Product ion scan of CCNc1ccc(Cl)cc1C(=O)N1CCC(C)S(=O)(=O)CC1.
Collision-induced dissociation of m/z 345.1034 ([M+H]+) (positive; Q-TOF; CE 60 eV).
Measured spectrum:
77.0393 | 2 / 118.0654 | 2 / 119.0733 | 3 / 128.0500 | 10 / 129.0576 | 7
140.0268 | 6 / 164.0267 | 100
Ion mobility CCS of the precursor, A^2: 174.7
